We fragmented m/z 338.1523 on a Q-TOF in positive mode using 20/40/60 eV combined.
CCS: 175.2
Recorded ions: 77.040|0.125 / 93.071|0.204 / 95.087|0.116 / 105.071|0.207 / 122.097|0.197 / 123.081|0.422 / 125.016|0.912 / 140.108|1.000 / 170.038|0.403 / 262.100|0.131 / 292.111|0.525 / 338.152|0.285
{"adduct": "[M+H]+", "neutral_mass": "337.1445", "precursor_ion": "C18H25ClNO3+", "fragments": "292.111 C16H19ClNO2+, 140.108 C8H14NO+, 125.016 C7H6Cl+", "neutral_losses": "C2H6O (ethanol) to 292.111", "diagnostic_ions": "125.016 = chlorobenzyl, 77.040 = phenyl", "formula": "C18H24ClNO3", "rdbe": "7", "groups": "amide, benzene ring, aryl chloride", "smiles": "CCOC1CC(NC(=O)Cc2ccccc2Cl)C12CCOCC2"}
